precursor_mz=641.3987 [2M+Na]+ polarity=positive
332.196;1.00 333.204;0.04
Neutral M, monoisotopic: 309.2052
Write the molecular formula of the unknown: C16H27N3O3
Formula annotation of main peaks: 332.196 C16H27N3NaO3+
MS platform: Bruker timsTOF Pro 2
CE: 20 eV
CCS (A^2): 255.8
